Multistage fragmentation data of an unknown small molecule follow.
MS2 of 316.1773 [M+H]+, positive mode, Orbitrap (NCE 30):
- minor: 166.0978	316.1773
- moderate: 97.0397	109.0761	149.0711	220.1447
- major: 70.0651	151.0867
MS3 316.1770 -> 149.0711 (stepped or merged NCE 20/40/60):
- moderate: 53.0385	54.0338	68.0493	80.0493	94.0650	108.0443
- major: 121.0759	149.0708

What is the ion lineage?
C16H22N5O2+ -(C8H13N3O)-> C8H9N2O+
Question: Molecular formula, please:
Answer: C16H21N5O2
Question: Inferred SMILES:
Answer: Cc1n[nH]c(C)c1CCC(=O)N1CCC(Oc2cccnn2)C1
